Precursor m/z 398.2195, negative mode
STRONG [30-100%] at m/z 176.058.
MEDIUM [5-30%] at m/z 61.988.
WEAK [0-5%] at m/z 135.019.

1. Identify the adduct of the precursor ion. [M-H]-
2. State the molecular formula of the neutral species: C21H29N5O3
3. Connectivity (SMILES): Cc1nn(C)c(C)c1CCCN(C)C(=O)COc1ccc(NC(=O)C2CC2)cn1
4. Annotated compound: N-[6-({METHYL[3-(1,3,5-TRIMETHYL-1H-PYRAZOL-4-YL)PROPYL]CARBAMOYL}METHOXY)PYRIDIN-3-YL]CYCLOPROPANECARBOXAMIDE
5. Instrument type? Orbitrap ID-X
6. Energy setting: NCE 30
